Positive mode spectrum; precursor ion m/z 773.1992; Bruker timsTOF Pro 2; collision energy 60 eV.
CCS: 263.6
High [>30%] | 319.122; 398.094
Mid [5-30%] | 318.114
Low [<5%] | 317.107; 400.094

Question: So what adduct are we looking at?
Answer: [2M+Na]+
Question: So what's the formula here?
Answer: C18H18FN3O3S
Question: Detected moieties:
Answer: amide; aniline nitrogen; sulfonamide; benzene ring; aryl fluoride
Question: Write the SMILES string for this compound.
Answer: NS(=O)(=O)N1CCc2ccc(NC(=O)C3CC3c3ccccc3F)cc21
